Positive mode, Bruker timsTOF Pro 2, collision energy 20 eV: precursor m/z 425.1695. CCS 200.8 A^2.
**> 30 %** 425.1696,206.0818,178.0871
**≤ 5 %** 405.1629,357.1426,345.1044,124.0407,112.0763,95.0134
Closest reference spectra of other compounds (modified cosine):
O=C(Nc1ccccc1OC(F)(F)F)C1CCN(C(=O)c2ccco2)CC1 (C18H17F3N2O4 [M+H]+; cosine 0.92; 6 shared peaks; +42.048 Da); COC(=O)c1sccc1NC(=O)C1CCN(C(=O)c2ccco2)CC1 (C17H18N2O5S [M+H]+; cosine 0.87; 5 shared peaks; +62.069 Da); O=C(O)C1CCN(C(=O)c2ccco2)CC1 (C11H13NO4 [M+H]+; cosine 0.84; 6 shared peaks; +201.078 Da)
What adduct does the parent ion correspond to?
[M+H]+
Possible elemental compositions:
C18H33ClN2O3S2 (+0.3 ppm), C21H23F3N2O4 (+2.9 ppm), C11H22ClF5N10 (-3.6 ppm), C12H22F6N8S (+7.1 ppm); 192 CHNOPSFCl formulas within 10 ppm
MolecularFormula:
C21H23F3N2O4
Parent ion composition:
C21H24F3N2O4+
Exercise: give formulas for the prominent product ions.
405.1629 C21H23F2N2O4+, 345.1044 C18H15F2N2O3+, 112.0763 C6H10NO+
Unsaturation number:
10
Structural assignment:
CCCOc1ccc(C(F)(F)F)cc1NC(=O)C1CCN(C(=O)c2ccco2)CC1
Identity:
1-(furan-2-carbonyl)-N-[2-propoxy-5-(trifluoromethyl)phenyl]piperidine-4-carboxamide
